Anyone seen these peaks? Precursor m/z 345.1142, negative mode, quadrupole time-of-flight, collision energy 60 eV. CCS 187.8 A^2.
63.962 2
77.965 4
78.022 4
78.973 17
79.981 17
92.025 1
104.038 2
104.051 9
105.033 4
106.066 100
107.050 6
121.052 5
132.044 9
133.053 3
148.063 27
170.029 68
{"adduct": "[M-H]-", "neutral_mass": "346.1212", "formula": "C15H18N6O2S", "fragments": "170.029 C7H8NO2S-, 148.063 C6H6N5-, 121.052 C5H5N4-, 79.981 H2NO2S-, 78.973 HNO2S-, 77.965 NO2S-", "smiles": "Cc1ccc(S(=O)(=O)NCCNc2ccc3nc(C)nn3n2)cc1"}
